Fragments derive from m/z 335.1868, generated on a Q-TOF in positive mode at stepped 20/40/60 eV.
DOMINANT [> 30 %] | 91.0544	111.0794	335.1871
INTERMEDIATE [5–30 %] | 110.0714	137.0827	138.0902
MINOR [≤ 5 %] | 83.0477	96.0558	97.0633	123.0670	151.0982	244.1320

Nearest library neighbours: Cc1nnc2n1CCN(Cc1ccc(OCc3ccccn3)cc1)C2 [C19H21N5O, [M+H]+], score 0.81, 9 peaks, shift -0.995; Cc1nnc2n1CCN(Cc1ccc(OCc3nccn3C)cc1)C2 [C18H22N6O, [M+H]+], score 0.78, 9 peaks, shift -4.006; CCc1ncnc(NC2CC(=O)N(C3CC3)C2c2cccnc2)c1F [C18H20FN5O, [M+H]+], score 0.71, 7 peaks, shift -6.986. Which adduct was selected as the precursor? [M+H]+. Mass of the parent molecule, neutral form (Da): 334.1794. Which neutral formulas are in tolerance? C20H22N4O (+0.5 ppm), C12H26F4N4S (-5.7 ppm), C17H26N4OS (-9.6 ppm); 34 CHNOPSFCl formulas within 10 ppm. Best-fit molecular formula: C20H22N4O. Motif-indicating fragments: 91.0544 = benzyl/tropylium. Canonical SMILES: Cc1nnc2n1CCN(Cc1ccc(OCc3ccccc3)cc1)C2.
